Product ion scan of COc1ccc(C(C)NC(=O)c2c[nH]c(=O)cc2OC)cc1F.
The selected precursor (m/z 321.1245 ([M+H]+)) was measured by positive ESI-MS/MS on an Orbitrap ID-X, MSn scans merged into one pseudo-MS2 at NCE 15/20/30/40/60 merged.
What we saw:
{321.1243, 100%}; {137.0345, 72%}; {153.0709, 46%}; {169.0607, 33%}; {126.0548, 17%}; {109.0447, 16%}; {108.0443, 12%}; {94.0286, 12%}; {138.0475, 11%}; {103.0541, 11%}; {152.0341, 10%}; {92.0130, 6%}; {95.0490, 5%}; {150.0548, 5%}; {70.0286, 4%}; {124.0392, 4%}; {92.9970, 3%}; {100.0392, 2%}; {90.0463, 2%}
